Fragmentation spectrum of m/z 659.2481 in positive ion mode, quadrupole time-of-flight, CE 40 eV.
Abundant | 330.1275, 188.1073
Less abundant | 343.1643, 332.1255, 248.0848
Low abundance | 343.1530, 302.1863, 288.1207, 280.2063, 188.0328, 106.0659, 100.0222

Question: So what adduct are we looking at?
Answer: [2M+H]+
Question: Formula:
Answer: C17H19N3O2S
Question: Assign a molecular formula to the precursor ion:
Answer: C34H39N6O4S2+
Question: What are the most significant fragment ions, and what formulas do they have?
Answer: 188.1073 C12H14NO+
Question: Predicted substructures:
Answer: amide, benzene ring, thiazole
Question: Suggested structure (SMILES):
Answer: Cc1ncc(C(=O)NCc2cccc(NC(=O)C3CCC3)c2)s1
